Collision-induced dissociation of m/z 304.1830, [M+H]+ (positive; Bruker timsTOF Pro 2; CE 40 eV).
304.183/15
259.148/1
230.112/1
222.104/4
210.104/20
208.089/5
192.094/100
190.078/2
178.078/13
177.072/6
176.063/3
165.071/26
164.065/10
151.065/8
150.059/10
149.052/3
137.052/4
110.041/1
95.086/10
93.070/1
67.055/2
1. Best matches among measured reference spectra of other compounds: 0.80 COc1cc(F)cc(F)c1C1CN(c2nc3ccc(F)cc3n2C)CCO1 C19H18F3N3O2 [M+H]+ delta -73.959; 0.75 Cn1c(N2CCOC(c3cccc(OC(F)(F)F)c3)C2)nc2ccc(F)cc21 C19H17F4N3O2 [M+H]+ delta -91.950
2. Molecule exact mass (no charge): 303.1747
3. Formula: C17H22FN3O
4. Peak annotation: 210.104 C10H13FN3O+, 192.094 C10H11FN3+, 178.078 C9H9FN3+
5. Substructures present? benzene ring, imidazole, aryl fluoride
6. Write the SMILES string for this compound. Cn1c(N2CCOCC3(CCCC3)C2)nc2ccc(F)cc21
